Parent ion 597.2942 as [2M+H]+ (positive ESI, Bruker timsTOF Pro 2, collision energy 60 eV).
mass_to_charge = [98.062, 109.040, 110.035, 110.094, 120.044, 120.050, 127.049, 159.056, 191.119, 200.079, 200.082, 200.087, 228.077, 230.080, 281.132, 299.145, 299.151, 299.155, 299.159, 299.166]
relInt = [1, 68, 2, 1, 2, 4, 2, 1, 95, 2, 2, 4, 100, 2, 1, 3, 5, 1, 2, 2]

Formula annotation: C16H18N4O2. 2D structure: Cc1cc(C(=O)Nc2cccc(C(=O)N3CCCC3)c2)[nH]n1. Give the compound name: 3-methyl-N-[3-(pyrrolidine-1-carbonyl)phenyl]-1H-pyrazole-5-carboxamide.
